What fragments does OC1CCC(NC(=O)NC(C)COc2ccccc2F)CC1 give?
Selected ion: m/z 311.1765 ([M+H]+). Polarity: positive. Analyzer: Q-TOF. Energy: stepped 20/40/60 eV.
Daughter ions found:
77.040 <2>  79.055 <3>  81.071 <6>(C6H9+)  83.030 <5>(C5H4F+)  95.030 <2>(C6H4F+)  97.046 <4>(C6H6F+)  111.025 <6>(C6H4FO+)  125.040 <19>(C7H6FO+)  153.072 <22>(C9H10FO+)  170.098 <100>(C9H13FNO+)  311.177 <11>(C16H24FN2O3+)
Collision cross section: 177.6
